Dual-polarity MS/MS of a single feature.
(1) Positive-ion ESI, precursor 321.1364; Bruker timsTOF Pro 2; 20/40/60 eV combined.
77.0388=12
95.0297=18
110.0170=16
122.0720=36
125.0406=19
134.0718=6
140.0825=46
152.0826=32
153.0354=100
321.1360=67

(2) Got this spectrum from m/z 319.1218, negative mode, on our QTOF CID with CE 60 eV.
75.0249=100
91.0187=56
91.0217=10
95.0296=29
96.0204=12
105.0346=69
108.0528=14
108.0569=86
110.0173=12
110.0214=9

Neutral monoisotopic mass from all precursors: 320.1291 from 321.1364 as [M+H]+, 320.1291 from 319.1218 as [M-H]-.
{"formula": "C15H17FN4O3", "fragments": "from the [M-H]- precursor, 108.0569 C5H6N3-; 105.0346 C7H5O-; 96.0204 C3H2N3O-; 95.0296 C6H4F-; 91.0187 C6H3O-", "smiles": "COc1cccc(C(=O)NCC2CCOC2c2ncn[nH]2)c1F"}
